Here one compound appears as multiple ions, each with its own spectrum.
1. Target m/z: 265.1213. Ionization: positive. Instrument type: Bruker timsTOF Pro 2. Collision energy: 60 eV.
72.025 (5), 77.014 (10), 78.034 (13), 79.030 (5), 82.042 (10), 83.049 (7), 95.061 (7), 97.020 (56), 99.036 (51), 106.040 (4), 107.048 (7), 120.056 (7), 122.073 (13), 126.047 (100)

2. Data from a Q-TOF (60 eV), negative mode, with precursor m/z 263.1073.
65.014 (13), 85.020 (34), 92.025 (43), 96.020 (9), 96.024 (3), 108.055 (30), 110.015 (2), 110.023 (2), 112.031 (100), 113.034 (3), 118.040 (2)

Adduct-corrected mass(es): 264.1140 from 265.1213 as [M+H]+, 264.1146 from 263.1073 as [M-H]-.
Suggest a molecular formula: C11H13FN6O
Major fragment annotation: from the [M-H]- precursor, 112.031 C4H3FN3-, 108.055 C5H6N3-, 96.020 C3H2N3O-, 92.025 C4H2N3-, 65.014 C3HN2-
Give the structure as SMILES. Fc1cnc(NCC2CCOC2c2ncn[nH]2)nc1
